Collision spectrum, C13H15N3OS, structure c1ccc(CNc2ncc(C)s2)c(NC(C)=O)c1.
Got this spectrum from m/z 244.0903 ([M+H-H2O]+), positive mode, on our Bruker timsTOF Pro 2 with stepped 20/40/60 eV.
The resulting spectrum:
ion 71.991: 8, ion 77.039: 9 (C6H5+), ion 95.060: 7, ion 103.055: 8, ion 106.066: 62 (C7H8N+)
ion 130.065: 40 (C9H8N+), ion 139.033: 24, ion 244.090: 100 (C13H14N3S+)
